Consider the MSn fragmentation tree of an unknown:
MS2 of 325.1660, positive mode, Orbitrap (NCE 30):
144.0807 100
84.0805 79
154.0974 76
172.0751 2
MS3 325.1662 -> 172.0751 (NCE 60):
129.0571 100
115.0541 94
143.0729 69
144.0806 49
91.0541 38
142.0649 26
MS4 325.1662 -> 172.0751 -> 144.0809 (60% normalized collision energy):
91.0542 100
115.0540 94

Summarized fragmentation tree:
C18H21N4O2+ -(C7H11N3O)-> C11H10NO+ -(CO)-> C10H10N+
{"adduct": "[M+H]+", "formula": "C18H20N4O2", "smiles": "[nH]1cc(CC(=O)N2CCCCC2c2ncon2)c2cccc(C)c12", "name": "2-(7-methyl-1H-indol-3-yl)-1-[2-(1,2,4-oxadiazol-3-yl)piperidin-1-yl]ethan-1-one"}
